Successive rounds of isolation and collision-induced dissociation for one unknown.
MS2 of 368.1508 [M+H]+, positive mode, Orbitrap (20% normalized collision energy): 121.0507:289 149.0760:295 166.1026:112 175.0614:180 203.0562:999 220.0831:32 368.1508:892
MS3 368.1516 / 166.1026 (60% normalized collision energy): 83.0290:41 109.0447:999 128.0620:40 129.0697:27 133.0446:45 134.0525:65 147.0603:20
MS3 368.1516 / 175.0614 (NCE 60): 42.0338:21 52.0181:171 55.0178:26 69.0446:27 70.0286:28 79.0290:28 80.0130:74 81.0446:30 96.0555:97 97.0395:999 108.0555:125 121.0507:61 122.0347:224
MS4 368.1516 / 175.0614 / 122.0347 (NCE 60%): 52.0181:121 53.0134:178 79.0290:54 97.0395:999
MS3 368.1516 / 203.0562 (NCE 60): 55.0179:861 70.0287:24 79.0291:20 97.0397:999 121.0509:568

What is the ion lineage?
C19H19FN5O2+, minus C9H6N4O2 gives C10H13FN+
C19H19FN5O2+, minus C11H12FNO gives C8H7N4O+, minus C3H3N gives C5H4N3O+
C19H19FN5O2+, minus C10H12FN gives C9H7N4O2+
FORMULA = C19H18FN5O2
SMILES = O=C(CCc1nc(-c2ncccn2)no1)N1CCCC1c1cccc(F)c1
